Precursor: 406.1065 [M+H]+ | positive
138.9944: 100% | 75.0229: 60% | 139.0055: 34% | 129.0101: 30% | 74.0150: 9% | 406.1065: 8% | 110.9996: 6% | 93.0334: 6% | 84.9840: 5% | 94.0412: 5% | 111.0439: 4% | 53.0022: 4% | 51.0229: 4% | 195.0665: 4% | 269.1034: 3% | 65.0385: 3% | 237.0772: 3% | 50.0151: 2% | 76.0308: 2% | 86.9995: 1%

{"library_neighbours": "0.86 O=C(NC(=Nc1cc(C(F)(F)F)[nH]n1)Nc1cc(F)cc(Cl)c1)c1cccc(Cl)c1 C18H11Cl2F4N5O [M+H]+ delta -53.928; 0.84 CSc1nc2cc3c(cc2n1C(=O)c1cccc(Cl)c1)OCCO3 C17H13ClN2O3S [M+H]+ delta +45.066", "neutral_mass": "405.0993", "formula": "C21H16ClN5O2", "precursor_ion": "C21H17ClN5O2+", "smiles": "C(Cn1c(NC(=O)c2ccccc2Cl)c(C#N)c2nc3ccccc3nc21)OC", "name": "2-chloro-N-[3-cyano-1-(2-methoxyethyl)-1H-pyrrolo[2,3-b]quinoxalin-2-yl]benzamide", "instrument": "Orbitrap ID-X, MSn scans merged into one pseudo-MS2", "collision_energy": "merged NCE 20/30/40/60"}
